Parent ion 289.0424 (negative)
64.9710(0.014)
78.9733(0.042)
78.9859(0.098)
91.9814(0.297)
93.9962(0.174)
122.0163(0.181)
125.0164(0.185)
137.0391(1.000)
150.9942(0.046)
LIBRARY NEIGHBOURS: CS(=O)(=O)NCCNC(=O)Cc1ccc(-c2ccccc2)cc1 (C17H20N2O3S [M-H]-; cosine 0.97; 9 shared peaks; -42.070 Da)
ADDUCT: [M-H]-
FORMULA: C11H15ClN2O3S
SMILES: CS(=O)(=O)NCCNC(=O)Cc1ccccc1Cl
NAME: 2-(2-chlorophenyl)-N-(2-methanesulfonamidoethyl)acetamide
INSTRUMENT: Bruker timsTOF Pro 2
COLLISION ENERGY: 40 eV
CCS: 163.5
